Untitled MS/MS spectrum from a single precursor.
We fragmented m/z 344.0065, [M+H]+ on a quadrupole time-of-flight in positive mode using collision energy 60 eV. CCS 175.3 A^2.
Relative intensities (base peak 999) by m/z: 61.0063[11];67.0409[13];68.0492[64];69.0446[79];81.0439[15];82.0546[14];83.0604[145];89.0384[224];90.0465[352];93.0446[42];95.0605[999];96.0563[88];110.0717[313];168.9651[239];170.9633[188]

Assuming [M+H]+, subtracting the adduct gives 344.0065 - 1.0073 = 342.9992 Da for the neutral.
The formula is C12H14BrN3O2S (+0.6 ppm, RDBE 7).
Candidate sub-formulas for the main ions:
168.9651 C7H6Br+, loss of C5H9N3O2S
110.0717 C5H8N3+, loss of C7H7BrO2S
96.0563 C4H6N3+, loss of C8H9BrO2S
95.0605 C5H7N2+, loss of C7H8BrNO2S
90.0465 C7H6+, loss of C5H9BrN3O2S
89.0384 C7H5+, loss of C5H10BrN3O2S
83.0604 C4H7N2+, loss of C8H8BrNO2S
Result: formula C12H14BrN3O2S, SMILES Cc1cc(Br)cc(S(=O)(=O)NCc2cnn(C)c2)c1
